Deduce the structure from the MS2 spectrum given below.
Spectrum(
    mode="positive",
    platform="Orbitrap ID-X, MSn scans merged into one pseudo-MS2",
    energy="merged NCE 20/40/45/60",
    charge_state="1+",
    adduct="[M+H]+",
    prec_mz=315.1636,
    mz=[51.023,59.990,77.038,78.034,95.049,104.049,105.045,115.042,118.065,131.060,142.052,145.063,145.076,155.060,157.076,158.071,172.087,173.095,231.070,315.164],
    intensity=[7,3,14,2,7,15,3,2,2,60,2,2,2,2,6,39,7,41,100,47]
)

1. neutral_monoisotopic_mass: 314.1565
2. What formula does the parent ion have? C17H23N4S+
3. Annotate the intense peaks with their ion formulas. 231.070 C11H11N4S+; 77.038 C6H5+
4. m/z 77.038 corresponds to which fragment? C6H5+
5. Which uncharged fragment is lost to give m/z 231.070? C6H12
6. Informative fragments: 77.038 = phenyl
7. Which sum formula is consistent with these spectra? C17H22N4S
8. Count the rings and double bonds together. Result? 9
9. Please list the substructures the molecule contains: thioether; benzene ring; indole
10. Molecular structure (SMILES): CCCCCCSc1nnc2c(n1)[nH]c1ccc(CC)cc12
